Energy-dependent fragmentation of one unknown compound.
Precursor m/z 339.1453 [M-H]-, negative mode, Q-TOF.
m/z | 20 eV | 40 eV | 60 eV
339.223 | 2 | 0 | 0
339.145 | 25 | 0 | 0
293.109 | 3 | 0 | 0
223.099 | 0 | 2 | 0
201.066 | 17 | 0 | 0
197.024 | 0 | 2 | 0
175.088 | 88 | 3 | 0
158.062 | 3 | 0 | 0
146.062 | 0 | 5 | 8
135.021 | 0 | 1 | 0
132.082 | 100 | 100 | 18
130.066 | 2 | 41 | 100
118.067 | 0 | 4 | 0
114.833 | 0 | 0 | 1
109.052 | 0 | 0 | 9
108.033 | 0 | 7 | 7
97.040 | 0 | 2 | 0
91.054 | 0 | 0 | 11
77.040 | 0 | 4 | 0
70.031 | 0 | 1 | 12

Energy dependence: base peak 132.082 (C9H10N-) at low CE -> 130.066 (C9H8N-) at high CE.
Interpreted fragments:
201.066 C11H9N2O2-, 175.088 C10H11N2O-, 132.082 C9H10N-, 130.066 C9H8N-, 91.054 C7H7-, 70.031 C3H4NO-
Molecular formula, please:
C18H20N4O3
Please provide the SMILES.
CCOc1ncccc1NC(=O)N1CC(=O)NCC1c1ccccc1
